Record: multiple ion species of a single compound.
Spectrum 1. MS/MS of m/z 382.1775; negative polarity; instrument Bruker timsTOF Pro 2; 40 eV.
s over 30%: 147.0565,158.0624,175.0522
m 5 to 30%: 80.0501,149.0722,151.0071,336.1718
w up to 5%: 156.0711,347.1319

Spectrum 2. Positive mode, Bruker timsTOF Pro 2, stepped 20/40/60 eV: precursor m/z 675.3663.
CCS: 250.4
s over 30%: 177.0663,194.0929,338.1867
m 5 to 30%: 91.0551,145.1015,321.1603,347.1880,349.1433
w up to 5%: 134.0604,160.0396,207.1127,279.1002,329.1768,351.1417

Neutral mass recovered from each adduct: 337.1793 from 382.1775 as [M+HCOO]-, 337.1795 from 675.3663 as [2M+H]+.
{"formula": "C20H23N3O2", "fragments": "from the [M+HCOO]- precursor, 175.0522 C9H7N2O2-, 158.0624 C10H8NO-, 149.0722 C8H9N2O-, 147.0565 C8H7N2O-, 80.0501 C5H6N-", "smiles": "NC(=O)c1cccc(CNC(=O)NC(c2ccccc2)C2CCC2)c1"}
